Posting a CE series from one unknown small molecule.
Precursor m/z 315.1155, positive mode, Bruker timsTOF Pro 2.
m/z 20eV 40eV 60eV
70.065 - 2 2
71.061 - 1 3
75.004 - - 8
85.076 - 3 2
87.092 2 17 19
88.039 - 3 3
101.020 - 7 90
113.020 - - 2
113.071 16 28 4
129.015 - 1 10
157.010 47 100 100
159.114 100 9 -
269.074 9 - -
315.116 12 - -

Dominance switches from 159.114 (C7H15N2O2+) to 157.010 (C7H3F2O2+) across the collision energy range.
{"adduct": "[M+H]+", "fragments": "159.114 C7H15N2O2+, 157.010 C7H3F2O2+, 113.071 C5H9N2O+, 101.020 C5H3F2+, 87.092 C4H11N2+", "formula": "C14H16F2N2O4", "smiles": "CCOC(=O)N1CCN(C(=O)c2c(O)cc(F)cc2F)CC1"}
